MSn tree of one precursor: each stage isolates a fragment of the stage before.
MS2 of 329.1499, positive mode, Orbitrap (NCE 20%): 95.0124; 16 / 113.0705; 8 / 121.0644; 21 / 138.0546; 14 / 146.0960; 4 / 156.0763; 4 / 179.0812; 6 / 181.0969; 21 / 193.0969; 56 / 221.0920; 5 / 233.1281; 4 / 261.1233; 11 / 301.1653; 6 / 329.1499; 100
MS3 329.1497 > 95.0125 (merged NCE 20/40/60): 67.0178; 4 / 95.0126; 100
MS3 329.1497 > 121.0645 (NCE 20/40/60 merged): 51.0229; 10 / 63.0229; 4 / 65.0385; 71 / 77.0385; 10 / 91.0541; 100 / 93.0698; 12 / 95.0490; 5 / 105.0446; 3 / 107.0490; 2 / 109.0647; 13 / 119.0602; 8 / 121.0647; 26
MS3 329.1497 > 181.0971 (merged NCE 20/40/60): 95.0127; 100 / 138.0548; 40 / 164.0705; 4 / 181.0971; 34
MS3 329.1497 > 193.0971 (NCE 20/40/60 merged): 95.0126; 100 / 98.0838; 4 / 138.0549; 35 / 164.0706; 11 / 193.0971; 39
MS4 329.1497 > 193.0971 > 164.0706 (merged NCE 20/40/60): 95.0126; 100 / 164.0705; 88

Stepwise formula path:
C18H21N2O4+ -(C13H18N2O2)-> C5H3O2+
C18H21N2O4+ -(C10H12N2O3)-> C8H9O+
C18H21N2O4+ -(C9H8O2)-> C9H13N2O2+
C18H21N2O4+ -(C8H8O2)-> C10H13N2O2+ -(CH3N)-> C9H10NO2+
1. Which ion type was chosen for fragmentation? [M+H]+
2. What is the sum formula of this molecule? C18H20N2O4
3. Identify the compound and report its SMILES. Cc1ccccc1OCC(=O)N1CCN(C(=O)c2ccco2)CC1
